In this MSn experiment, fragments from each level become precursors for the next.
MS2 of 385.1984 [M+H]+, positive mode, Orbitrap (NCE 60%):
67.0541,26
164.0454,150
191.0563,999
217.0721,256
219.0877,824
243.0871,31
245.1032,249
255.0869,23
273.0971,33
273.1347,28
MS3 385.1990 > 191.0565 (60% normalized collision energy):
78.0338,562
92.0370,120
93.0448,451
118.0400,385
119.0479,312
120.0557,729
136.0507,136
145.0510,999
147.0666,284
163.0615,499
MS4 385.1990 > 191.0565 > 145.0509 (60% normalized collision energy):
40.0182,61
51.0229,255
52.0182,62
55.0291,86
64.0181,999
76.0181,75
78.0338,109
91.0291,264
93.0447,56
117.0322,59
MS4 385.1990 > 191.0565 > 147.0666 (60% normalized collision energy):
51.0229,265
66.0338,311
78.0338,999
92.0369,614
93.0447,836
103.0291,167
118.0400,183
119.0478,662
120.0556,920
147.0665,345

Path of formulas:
C19H25N6O3+ -(C11H18N2O)-> C8H7N4O2+ -(CH2O2)-> C7H5N4+
C19H25N6O3+ -(C11H18N2O)-> C8H7N4O2+ -(CO2)-> C7H7N4+
Question: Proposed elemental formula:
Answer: C19H24N6O3
Question: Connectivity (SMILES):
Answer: CCn1c(N2CCC(c3nc(C(C)C)no3)CC2)nc2cc(C(=O)O)cnc21
